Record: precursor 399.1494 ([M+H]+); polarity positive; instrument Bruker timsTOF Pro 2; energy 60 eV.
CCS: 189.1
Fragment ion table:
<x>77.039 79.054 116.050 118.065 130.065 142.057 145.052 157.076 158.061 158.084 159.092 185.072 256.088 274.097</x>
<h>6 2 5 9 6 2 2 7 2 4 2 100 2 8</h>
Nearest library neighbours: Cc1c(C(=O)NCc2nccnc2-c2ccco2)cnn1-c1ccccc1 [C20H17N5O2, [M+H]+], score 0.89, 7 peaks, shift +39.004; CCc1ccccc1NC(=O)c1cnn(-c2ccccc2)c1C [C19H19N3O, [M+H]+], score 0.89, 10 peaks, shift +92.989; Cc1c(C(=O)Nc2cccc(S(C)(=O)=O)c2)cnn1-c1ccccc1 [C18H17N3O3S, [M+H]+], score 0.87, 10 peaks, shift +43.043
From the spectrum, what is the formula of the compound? C20H22N4O3S
Which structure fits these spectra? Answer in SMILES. Cc1ccc(NC(=O)c2cnn(-c3ccccc3)c2C)cc1S(=O)(=O)N(C)C
